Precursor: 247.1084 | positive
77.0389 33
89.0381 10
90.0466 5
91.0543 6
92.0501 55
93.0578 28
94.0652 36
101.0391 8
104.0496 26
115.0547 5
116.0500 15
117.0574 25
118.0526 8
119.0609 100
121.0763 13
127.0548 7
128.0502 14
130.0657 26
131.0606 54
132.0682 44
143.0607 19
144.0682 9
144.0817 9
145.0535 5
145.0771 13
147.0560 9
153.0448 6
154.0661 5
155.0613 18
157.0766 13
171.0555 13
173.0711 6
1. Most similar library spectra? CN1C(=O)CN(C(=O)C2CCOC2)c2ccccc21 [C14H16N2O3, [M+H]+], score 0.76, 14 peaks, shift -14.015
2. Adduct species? [M+H]+
3. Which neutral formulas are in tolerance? C8H17F3N2OS (-1.0 ppm), C5H16ClFN6O2 (+1.6 ppm), C10H15FN2O4 (-1.9 ppm), C13H14N2O3 (+2.8 ppm); 16 CHNOPSFCl formulas within 10 ppm
4. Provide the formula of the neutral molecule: C13H14N2O3
5. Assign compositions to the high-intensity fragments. 131.0606 C8H7N2+; 119.0609 C7H7N2+; 92.0501 C6H6N+
6. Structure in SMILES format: c1ccc2c(c1)NC(=O)CN2C(=O)C1CCOC1
7. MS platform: Bruker timsTOF Pro 2
8. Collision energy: 60 eV
9. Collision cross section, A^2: 153.2
